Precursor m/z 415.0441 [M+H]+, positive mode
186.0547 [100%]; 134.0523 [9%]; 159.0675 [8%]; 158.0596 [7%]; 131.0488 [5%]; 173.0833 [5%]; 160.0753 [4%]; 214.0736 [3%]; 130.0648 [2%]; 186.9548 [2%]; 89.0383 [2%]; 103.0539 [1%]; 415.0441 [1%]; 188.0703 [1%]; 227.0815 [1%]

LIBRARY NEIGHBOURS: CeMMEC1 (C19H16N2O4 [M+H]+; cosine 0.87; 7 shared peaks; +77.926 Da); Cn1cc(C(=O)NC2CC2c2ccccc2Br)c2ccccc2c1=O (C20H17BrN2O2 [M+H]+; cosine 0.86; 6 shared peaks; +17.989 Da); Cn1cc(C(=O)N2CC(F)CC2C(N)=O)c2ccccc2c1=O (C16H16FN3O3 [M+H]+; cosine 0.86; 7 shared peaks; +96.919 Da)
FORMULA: C20H16BrFN2O2
FRAGMENTS: 186.0547 C11H8NO2+, 159.0675 C10H9NO+, 134.0523 C9H7F+
GROUPS: amide, benzene ring, pyridine, aryl fluoride, aryl bromide
SMILES: Cn1cc(C(=O)NC2CC2c2ccc(Br)c(F)c2)c2ccccc2c1=O
INSTRUMENT: Orbitrap ID-X
COLLISION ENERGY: NCE 45%
